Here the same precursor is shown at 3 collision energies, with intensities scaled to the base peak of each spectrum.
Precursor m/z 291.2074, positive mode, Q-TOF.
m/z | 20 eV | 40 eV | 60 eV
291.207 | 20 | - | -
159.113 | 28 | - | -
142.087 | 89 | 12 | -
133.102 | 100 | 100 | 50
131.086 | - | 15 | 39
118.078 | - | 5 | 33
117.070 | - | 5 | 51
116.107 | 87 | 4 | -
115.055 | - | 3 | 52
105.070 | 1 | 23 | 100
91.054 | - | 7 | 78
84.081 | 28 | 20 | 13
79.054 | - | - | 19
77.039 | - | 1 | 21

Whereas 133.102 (C10H13+) is the most intense fragment under gentle conditions, 105.070 (C8H9+) prevails under harsh ones.
Q: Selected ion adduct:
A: [M+H]+
Q: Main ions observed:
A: 159.113 C7H15N2O2+; 142.087 C7H12NO2+; 133.102 C10H13+; 131.086 C10H11+; 118.078 C9H10+; 117.070 C9H9+; 116.107 C6H14NO+; 115.055 C9H7+
Q: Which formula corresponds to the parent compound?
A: C17H26N2O2
Q: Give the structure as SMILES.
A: COC1CCN(C(=O)NC(C)c2cc(C)ccc2C)CC1
